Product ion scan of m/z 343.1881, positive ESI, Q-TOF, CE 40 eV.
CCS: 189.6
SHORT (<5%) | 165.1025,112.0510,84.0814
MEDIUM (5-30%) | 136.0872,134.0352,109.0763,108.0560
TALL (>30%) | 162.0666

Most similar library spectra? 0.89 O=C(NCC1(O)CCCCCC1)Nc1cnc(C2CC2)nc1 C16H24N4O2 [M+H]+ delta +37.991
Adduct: [M+H]+
So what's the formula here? C17H22N6O2
Note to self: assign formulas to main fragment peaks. 165.1025 C9H13N2O+, 162.0666 C8H8N3O+, 136.0872 C7H10N3+, 134.0352 C6H4N3O+, 109.0763 C6H9N2+, 108.0560 C5H6N3+, 84.0814 C5H10N+
What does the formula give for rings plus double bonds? 10
Inferred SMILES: CCc1nc(C2(NC(=O)Nc3cnc(C4CC4)nc3)CCCC2)no1
